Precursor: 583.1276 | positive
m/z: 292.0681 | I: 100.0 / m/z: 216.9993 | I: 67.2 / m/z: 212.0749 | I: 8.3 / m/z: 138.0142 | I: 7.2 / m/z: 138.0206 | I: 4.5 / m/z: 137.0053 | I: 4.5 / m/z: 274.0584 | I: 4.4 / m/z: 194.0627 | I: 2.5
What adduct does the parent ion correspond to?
[2M+H]+
Enter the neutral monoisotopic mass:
291.0599
Formula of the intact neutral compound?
C11H17NO4S2
Connectivity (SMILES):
Cc1sc(C(=O)NCC(C)O)cc1CS(C)(=O)=O
Library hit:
N-[(2R)-2-hydroxypropyl]-4-(methanesulfonylmethyl)-5-methylthiophene-2-carboxamide
Instrument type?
Bruker timsTOF Pro 2
Which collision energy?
20/40/60 eV combined
Collision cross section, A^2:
215.5
